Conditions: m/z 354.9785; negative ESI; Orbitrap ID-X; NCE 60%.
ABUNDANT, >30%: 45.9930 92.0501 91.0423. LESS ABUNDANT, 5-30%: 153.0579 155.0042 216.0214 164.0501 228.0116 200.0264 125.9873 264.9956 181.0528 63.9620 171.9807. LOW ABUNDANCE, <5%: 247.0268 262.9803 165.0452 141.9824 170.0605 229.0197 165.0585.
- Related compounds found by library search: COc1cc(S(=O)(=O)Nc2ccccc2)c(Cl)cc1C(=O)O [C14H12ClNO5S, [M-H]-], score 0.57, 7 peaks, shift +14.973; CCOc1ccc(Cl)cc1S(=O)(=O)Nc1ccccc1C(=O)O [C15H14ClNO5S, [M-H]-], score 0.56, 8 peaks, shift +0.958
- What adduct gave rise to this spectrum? [M-H]-
- Which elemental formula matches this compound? C13H9ClN2O6S
- Formula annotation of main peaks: 264.9956 C12H8ClNO2S-, 228.0116 C12H6NO2S-, 92.0501 C6H6N-, 91.0423 C6H5N-, 45.9930 NO2-
- Assigned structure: O=C(O)c1ccccc1NS(=O)(=O)c1ccc(Cl)c([N+](=O)[O-])c1
